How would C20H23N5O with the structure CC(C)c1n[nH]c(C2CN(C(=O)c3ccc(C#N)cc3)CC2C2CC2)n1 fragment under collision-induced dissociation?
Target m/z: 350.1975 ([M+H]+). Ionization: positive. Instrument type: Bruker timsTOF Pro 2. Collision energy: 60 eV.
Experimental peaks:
moz = { 74.016,75.023,102.034,120.045,176.119,188.119 };
rel_int = { 3,6,100,6,3,3 };
